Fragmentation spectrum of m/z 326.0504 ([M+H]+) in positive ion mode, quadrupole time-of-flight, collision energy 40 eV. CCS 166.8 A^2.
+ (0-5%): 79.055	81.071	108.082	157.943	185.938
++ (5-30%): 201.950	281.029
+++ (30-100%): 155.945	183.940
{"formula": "C13H16BrN3O2", "fragments": "281.029 C12H14BrN2O+; 183.940 C6H3BrNO+; 155.945 C5H3BrN+", "groups": "amide, pyridine, piperidine, aryl bromide", "smiles": "CC1CCC(C(N)=O)CN1C(=O)c1cncc(Br)c1", "name": "1-(5-bromopyridine-3-carbonyl)-6-methylpiperidine-3-carboxamide"}
